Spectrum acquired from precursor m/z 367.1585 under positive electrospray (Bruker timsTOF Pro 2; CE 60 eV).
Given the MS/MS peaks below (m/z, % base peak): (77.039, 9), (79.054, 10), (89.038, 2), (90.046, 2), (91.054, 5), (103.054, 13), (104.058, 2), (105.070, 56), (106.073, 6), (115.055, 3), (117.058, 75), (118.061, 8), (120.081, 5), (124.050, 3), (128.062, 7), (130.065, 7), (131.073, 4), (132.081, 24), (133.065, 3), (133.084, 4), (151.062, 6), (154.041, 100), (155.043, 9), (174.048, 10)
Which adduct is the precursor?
[M+H]+
Which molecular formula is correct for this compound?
C17H20F2N4O3
Propose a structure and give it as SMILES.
Cn1cc(NC(=O)NCC2(c3ccccc3)COCCO2)c(C(F)F)n1
